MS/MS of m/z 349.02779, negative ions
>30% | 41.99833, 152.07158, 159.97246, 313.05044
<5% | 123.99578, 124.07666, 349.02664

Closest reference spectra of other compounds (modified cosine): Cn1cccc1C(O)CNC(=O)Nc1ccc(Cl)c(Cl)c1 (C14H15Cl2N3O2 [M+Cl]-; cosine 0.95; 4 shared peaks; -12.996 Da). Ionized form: [M+Cl]-. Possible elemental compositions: C12H12ClFN4O3 (+0.6 ppm), C13H10N6O2S (-0.7 ppm), C14H16Cl2N2O2 (-1.6 ppm), C18H12F2OS (+2.2 ppm), C11H19ClO6S (-2.2 ppm); 40 CHNOPSFCl formulas within 5 ppm. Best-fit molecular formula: C14H16Cl2N2O2. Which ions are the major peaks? 313.05044 C14H15Cl2N2O2-, 159.97246 C6H4Cl2N-, 152.07158 C8H10NO2-, 41.99833 CNO-. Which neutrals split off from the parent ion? ClH (hydrogen chloride) to 313.05044. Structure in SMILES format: NC(=O)C1CCCCC1C(=O)Nc1ccc(Cl)c(Cl)c1. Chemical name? Lu AF21934. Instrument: Orbitrap ID-X, MSn scans merged into one pseudo-MS2. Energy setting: NCE 15/20/40/60 merged.
